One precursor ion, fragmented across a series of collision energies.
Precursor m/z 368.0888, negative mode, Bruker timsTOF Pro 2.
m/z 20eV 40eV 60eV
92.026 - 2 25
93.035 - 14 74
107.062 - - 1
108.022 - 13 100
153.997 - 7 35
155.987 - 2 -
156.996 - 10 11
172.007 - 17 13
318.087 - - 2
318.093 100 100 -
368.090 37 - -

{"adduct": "[M-H]-", "fragments": "318.093 C15H16N3O3S-, 172.007 C6H6NO3S-, 156.996 C6H5O3S-, 153.997 C6H4NO2S-, 93.035 C6H5O-", "formula": "C16H17F2N3O3S", "smiles": "O=S(=O)(NC1CCN(c2ccccn2)C1)c1ccccc1OC(F)F", "name": "2-(difluoromethoxy)-N-[1-(pyridin-2-yl)pyrrolidin-3-yl]benzene-1-sulfonamide"}
